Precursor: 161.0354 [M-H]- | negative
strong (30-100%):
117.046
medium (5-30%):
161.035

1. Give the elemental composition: C8H6N2O2
2. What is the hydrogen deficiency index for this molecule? 7
3. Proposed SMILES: c1ccc(C(=O)O)c2nc[nH]c12
4. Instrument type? Orbitrap ID-X
5. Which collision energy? NCE 30
